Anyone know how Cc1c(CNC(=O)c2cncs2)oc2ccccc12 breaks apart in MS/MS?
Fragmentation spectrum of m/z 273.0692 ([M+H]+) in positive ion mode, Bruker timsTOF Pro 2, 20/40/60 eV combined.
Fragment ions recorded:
strong [>30%] at m/z 86.007 [C3H4NS+]	129.013 [C4H5N2OS+]	145.066 [C10H9O+]	273.070 [C14H13N2O2S+].
medium [5-30%] at m/z 91.055 [C7H7+]	115.055 [C9H7+]	117.071 [C9H9+]	127.055 [C10H7+]	141.013 [C5H5N2OS+].
weak [<5%] at m/z 144.058 [C10H8O+].
Ion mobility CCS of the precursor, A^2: 172.7
